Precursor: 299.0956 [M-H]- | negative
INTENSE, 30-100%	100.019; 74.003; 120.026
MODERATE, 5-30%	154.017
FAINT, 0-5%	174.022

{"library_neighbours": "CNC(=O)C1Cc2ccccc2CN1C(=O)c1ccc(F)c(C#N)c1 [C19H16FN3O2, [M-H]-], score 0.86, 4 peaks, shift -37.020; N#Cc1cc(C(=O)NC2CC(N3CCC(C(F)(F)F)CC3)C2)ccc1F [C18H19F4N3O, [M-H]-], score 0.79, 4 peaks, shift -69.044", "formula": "C15H13FN4O2", "rdbe": "11", "name": "3-cyano-4-fluoro-N-[(1S,2R,3R)-3-hydroxy-2-(1H-pyrazol-1-yl)cyclobutyl]benzamide", "smiles": "N#Cc1cc(C(=O)NC2CC(O)C2n2cccn2)ccc1F", "instrument": "Bruker timsTOF Pro 2", "collision_energy": "60 eV", "ccs": "166.5"}
